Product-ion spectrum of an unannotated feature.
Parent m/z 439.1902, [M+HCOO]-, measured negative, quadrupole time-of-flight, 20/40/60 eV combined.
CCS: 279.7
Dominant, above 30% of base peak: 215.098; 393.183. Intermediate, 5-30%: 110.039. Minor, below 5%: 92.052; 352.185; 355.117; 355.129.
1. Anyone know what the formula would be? C21H23FN6O
2. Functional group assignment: amide, benzene ring, pyrazole, aryl fluoride
3. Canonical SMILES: Cc1nnc2n1CC(NC(=O)c1nn(-c3cccc(F)c3)c3c1CCCC3)CC2
